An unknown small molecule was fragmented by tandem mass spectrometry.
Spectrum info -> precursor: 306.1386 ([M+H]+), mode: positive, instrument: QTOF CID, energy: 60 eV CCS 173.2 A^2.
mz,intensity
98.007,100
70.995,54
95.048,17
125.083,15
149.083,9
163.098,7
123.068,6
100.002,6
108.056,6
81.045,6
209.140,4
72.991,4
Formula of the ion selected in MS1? C14H20N5OS+. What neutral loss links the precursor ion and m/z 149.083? C7H11NOS. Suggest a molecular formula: C14H19N5OS. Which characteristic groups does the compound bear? aniline nitrogen; thiazole; pyrimidine. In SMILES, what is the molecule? CN(Cc1cscn1)c1nccc(NC2CCCOC2)n1.
